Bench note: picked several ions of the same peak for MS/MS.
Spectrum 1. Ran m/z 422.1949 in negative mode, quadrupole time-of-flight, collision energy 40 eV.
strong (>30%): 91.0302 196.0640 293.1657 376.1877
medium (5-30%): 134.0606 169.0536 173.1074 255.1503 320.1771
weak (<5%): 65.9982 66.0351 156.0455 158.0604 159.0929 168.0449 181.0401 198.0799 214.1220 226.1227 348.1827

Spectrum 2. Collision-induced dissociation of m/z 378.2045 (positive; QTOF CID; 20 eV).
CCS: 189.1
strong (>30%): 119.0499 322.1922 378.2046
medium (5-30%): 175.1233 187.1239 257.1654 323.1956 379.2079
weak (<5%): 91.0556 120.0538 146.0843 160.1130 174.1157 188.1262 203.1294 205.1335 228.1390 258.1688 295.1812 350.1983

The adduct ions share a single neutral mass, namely 377.1967 from 422.1949 as [M+HCOO]-; 377.1972 from 378.2045 as [M+H]+.
{"formula": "C20H23N7O", "fragments": "from the [M+HCOO]- precursor, 376.1877 C20H22N7O-, 255.1503 C16H19N2O-, 226.1227 C15H16NO-, 196.0640 C10H6N5-, 134.0606 C8H8NO-", "smiles": "c1(N2CC3CCCC3(CNC(=O)c3ccccc3C)C2)ccc2nnnn2n1"}
